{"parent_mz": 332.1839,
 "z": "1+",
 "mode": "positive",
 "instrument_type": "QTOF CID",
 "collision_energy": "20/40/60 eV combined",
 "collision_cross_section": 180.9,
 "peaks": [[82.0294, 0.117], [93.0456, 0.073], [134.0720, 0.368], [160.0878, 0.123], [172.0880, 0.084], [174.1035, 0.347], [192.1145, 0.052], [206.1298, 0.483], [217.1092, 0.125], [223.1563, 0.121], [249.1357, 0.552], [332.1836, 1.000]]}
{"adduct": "[M+H]+", "precursor_ion": "C15H22N7O2+", "fragments": "249.1357 C12H17N4O2+; 206.1298 C11H16N3O+; 134.0720 C7H8N3+", "formula": "C15H21N7O2", "smiles": "c1nnn(C)c1C(=O)NCC1CC(OC)CN1c1cc(C)ncn1"}
